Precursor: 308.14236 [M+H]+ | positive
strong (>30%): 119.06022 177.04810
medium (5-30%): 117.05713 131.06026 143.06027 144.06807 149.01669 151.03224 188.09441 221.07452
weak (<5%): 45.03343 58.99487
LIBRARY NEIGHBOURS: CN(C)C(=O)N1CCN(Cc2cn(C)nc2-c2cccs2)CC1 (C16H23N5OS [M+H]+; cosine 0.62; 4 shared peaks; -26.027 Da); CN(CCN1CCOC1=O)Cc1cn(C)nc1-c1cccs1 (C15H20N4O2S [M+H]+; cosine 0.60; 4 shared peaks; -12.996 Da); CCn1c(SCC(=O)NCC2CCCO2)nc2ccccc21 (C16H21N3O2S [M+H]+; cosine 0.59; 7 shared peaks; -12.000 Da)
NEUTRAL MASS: 307.1354
FORMULA: C15H21N3O2S
PRECURSOR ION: C15H22N3O2S+
FRAGMENTS: 221.07452 C11H13N2OS+, 177.04810 C9H9N2S+, 149.01669 C7H5N2S+, 144.06807 C9H8N2+, 143.06027 C9H7N2+, 131.06026 C8H7N2+, 119.06022 C7H7N2+, 117.05713 C8H7N+
RDBE: 7
GROUPS: amide, aniline nitrogen, benzene ring, morpholine
SMILES: CCCC(=O)NC(=S)Nc1ccccc1N1CCOCC1
INSTRUMENT: Orbitrap ID-X
COLLISION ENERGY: NCE 60%
